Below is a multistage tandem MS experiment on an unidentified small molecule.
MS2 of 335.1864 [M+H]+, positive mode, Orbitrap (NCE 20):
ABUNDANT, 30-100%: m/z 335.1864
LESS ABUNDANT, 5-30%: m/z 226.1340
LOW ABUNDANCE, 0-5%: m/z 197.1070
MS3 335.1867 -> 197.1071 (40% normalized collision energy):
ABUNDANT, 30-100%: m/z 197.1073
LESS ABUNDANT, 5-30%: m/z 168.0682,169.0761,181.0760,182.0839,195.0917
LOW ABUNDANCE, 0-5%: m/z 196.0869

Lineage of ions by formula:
C20H23N4O+ -(C7H10N2O)-> C13H13N2+
FORMULA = C20H22N4O
SMILES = Cn1ccc(CN2CCC(c3ccc4cccnc4n3)CC2)cc1=O
